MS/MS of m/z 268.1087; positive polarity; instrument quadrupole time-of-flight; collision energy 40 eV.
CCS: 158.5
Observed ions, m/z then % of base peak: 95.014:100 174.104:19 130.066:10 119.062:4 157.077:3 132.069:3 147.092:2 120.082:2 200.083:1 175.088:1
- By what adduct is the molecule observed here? [M+H]+
- Monoisotopic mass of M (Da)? 267.1008
- Formula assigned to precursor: C15H14N3O2+
- Major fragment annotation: 174.104 C10H12N3+; 157.077 C10H9N2+; 95.014 C5H3O2+
- Formula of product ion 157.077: C10H9N2+
- What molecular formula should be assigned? C15H13N3O2
- Can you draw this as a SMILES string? c1cccc(-n2ncc(C)c2NC(=O)c2ccoc2)c1
- So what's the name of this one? N-(4-methyl-1-phenyl-1H-pyrazol-5-yl)furan-3-carboxamide
